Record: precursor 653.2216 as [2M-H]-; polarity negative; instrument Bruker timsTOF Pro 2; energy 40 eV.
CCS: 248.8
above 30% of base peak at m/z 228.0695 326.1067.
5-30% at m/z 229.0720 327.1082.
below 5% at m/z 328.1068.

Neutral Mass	327.1140
Formula	C15H21NO5S
Precursor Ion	C30H41N2O10S2-
Groups	carboxylic acid, methoxy, sulfonamide, benzene ring
Smiles	N(C)(C1CC(C(=O)O)C1)S(=O)(=O)c1c(C)cc(OC)cc1C
